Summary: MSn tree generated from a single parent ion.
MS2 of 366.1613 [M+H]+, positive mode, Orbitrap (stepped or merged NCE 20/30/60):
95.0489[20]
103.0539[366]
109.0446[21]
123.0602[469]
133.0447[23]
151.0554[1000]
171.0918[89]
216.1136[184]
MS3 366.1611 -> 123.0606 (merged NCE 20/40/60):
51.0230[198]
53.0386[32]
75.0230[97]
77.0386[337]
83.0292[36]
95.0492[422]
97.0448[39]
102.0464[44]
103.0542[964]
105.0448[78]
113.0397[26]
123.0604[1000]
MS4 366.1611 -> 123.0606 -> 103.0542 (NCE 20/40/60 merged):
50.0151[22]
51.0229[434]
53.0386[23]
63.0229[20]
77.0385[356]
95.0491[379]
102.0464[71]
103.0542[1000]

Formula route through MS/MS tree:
C21H21FN3O2+ -(C13H13N3O2)-> C8H8F+ -(FH)-> C8H7+
1. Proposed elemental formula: C21H20FN3O2
2. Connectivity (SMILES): Cc1nn(CC(=O)NC2CCOc3ccc(F)cc32)cc1-c1ccccc1
